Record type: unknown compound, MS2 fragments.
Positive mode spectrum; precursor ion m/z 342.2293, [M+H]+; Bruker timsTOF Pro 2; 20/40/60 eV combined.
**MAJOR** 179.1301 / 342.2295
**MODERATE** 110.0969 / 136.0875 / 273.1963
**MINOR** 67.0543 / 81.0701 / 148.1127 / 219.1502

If [M+H]+ is correct, the neutral compound is 342.2293 - 1.0073 = 341.2220 Da.
Accurate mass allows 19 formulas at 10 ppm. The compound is C19H27N5O (+1.4 ppm, 9 rings plus double bonds).
Sub-formulas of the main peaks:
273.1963 C17H25N2O+, loss of C2H3N3
219.1502 C13H19N2O+, loss of C6H9N3
179.1301 C9H15N4+, loss of C10H13NO
136.0875 C7H10N3+, loss of C12H18N2O
110.0969 C7H12N+, loss of C12H16N4O
Output: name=N-(3-phenylpropyl)-2-{3-[(1H-1,2,4-triazol-1-yl)methyl]piperidin-1-yl}acetamide; formula=C19H27N5O; smiles=O=C(CN1CCCC(Cn2cncn2)C1)NCCCc1ccccc1
